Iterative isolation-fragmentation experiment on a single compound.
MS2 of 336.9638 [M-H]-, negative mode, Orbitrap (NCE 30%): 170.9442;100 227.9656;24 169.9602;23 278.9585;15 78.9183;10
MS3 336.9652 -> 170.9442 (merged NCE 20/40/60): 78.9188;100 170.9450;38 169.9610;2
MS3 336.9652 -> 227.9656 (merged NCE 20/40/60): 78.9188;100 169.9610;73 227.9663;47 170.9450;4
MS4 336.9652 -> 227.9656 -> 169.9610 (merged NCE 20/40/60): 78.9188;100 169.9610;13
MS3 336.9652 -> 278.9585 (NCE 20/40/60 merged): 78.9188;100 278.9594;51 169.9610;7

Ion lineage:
C13H10BrN2O2S- -(C7H6N2OS)-> C6H4BrO-
C13H10BrN2O2S- -(C5H3NS)-> C8H7BrNO2- -(C2H2O2)-> C6H5BrN-
C13H10BrN2O2S- -(C2H2O2)-> C11H8BrN2S-
Anyone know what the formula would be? C13H11BrN2O2S. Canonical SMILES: O=C(COc1cccc(Br)c1)NN=Cc1cccs1.
